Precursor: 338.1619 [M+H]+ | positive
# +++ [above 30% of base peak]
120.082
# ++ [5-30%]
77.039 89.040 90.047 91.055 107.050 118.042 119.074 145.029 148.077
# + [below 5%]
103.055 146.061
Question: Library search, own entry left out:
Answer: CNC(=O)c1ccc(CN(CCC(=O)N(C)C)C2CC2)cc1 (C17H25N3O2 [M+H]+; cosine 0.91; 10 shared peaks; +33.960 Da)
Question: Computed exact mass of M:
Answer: 337.1539
Question: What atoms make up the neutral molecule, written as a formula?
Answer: C18H19N5O2
Question: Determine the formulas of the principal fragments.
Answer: 148.077 C9H10NO+, 120.082 C8H10N+, 118.042 C6H4N3+, 107.050 C7H7O+, 91.055 C7H7+, 90.047 C7H6+, 89.040 C7H5+, 77.039 C6H5+
Question: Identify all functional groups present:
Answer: amide; benzene ring
Question: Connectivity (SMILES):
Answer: CNC(=O)c1ccc(CN(C)C(=O)Cn2nnc3ccccc32)cc1
Question: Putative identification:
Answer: 4-{[2-(1H-1,2,3-benzotriazol-1-yl)-N-methylacetamido]methyl}-N-methylbenzamide
Question: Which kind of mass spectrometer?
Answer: Bruker timsTOF Pro 2
Question: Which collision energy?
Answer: 60 eV
Question: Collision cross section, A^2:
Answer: 171.5
